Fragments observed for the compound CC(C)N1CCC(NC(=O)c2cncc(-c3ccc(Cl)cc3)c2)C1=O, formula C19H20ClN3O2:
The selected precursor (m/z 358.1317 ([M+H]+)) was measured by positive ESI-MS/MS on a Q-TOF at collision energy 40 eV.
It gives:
188.027 100 C11H7ClN+
216.022 46 C12H7ClNO+
259.064 23 C14H12ClN2O+
84.046 13 C4H6NO+
153.058 8 C11H7N+
126.092 6 C7H12NO+
215.038 5 C12H8ClN2+
161.016 4
152.050 4 C11H6N+
244.040 3
162.013 2
CCS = 198.2
